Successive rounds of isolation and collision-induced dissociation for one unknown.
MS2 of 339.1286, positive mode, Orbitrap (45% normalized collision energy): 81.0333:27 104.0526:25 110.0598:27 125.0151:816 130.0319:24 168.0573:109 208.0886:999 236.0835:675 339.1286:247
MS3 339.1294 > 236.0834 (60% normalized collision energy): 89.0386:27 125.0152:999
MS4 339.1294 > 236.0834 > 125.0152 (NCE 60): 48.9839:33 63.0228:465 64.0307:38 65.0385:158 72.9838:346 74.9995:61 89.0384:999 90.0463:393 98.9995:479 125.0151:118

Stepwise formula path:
C17H24ClN2OS+ -(C4H9NS)-> C13H15ClNO+ -(C6H9NO)-> C7H6Cl+
{"adduct": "[M+H]+", "formula": "C17H23ClN2OS", "smiles": "O=C(C1CCCN(Cc2ccccc2Cl)C1)N1CCSCC1"}
